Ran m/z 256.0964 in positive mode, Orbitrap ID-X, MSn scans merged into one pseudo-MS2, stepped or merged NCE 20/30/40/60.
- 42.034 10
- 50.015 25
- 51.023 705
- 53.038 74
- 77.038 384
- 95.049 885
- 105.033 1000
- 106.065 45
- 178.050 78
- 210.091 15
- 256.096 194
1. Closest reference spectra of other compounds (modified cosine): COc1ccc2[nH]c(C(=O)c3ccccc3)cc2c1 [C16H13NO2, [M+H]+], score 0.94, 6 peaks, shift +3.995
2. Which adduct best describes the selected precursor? [M+H]+
3. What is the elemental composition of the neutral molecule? C15H13NO3
4. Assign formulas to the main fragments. 178.050 C9H8NO3+; 105.033 C7H5O+; 77.038 C6H5+; 53.038 C4H5+; 51.023 C4H3+
5. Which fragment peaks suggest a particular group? 105.033 = benzoyl; 77.038 = phenyl
6. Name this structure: Ketorolac
7. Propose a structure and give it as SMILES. O=C(c1ccccc1)c1ccc2n1CCC2C(=O)O
